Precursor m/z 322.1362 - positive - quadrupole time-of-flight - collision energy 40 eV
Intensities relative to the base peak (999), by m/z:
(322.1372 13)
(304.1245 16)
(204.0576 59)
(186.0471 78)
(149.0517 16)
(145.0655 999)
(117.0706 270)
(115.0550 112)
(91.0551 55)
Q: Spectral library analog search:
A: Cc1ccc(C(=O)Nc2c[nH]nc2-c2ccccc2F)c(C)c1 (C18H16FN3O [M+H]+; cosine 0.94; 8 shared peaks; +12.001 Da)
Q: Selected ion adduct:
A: [M+H]+
Q: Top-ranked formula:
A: C19H16FN3O
Q: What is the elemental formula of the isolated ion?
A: C19H17FN3O+
Q: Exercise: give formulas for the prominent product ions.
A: 204.0576 C10H7FN3O+, 186.0471 C10H5FN3+, 145.0655 C10H9O+
Q: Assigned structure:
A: O=C(Nc1c[nH]nc1-c1ccccc1F)c1ccc2c(c1)CCC2
